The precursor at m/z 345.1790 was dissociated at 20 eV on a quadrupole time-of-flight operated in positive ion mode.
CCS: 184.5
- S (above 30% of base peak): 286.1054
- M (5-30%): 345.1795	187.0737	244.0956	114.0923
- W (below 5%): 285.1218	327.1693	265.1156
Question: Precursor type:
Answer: [M+H]+
Question: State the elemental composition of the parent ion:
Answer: C17H24F3N2O2+
Question: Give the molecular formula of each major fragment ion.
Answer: 286.1054 C14H15F3NO2+, 244.0956 C12H13F3NO+, 187.0737 C10H10F3+, 114.0923 C6H12NO+
Question: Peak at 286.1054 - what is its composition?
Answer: C14H15F3NO2+
Question: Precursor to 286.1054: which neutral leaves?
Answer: C3H9N
Question: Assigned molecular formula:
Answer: C17H23F3N2O2
Question: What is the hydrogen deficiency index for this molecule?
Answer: 6
Question: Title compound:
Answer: 2-methyl-N-{2-[(propan-2-yl)carbamoyl]ethyl}-2-[3-(trifluoromethyl)phenyl]propanamide
Question: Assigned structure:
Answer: CC(C)NC(=O)CCNC(=O)C(C)(C)c1cccc(C(F)(F)F)c1
